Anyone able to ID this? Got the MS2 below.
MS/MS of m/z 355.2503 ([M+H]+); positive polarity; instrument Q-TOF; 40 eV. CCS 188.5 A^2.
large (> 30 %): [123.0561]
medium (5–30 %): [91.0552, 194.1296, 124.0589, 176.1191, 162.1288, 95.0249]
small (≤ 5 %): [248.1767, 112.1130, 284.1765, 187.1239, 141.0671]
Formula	C21H30N4O
Groups	amide; tertiary amine; benzene ring; piperazine; imidazole
Smiles	CCn1cnc(C(=O)N2CC(C)(C)N(Cc3ccccc3)CC2(C)C)c1
Name	1-benzyl-4-(1-ethyl-1H-imidazole-4-carbonyl)-2,2,5,5-tetramethylpiperazine
